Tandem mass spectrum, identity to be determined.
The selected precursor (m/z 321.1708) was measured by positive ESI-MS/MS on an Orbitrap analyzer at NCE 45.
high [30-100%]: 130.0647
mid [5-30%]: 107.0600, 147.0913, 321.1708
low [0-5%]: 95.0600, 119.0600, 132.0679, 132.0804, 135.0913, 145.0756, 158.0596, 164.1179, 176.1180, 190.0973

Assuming [M+H]+, what neutral mass results? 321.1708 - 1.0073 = 320.1635 Da.
Formula: C19H20N4O, -0.6 ppm, RDBE 12 (one of 15 candidates at 5 ppm).
Fragment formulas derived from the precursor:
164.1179 C9H14N3+, loss of C10H7NO
147.0913 C9H11N2+, loss of C10H10N2O
145.0756 C9H9N2+, loss of C10H12N2O
130.0647 C9H8N+, loss of C10H13N3O
107.0600 C6H7N2+, loss of C13H14N2O
Structural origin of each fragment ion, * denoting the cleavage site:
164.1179 *NC1CCN(c2ccccn2)C1
147.0913 *C1CCN(c2ccccn2)C1
145.0756 *C1CCN(c2ccccn2)C1
130.0647 *Cn1ccc2ccccc21
The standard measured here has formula C19H20N4O and structure O=C(Cn1ccc2ccccc21)NC1CCN(c2ccccn2)C1.
